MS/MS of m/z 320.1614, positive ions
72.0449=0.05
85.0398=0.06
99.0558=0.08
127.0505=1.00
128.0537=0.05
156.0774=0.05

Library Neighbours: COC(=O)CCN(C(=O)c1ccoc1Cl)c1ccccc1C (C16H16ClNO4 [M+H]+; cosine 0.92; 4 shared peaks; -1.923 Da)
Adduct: [M+H]+
Neutral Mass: 319.1532
Candidate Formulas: C19H20F3N (-2.1 ppm), C16H21N3O4 (+2.9 ppm), C15H24F2NO2P (+8.9 ppm); 31 CHNOPSFCl formulas within 10 ppm
Formula: C16H21N3O4
Fragments: 156.0774 C6H10N3O2+, 127.0505 C5H7N2O2+, 99.0558 C4H7N2O+, 85.0398 C3H5N2O+, 72.0449 C3H6NO+
Groups: amide; urea; benzene ring
Smiles: CC1(C)Cc2cccc(OCCNC(=O)C3CNC(=O)N3)c2O1
Instrument: Bruker timsTOF Pro 2
Collision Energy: 40 eV
Ccs: 172.0
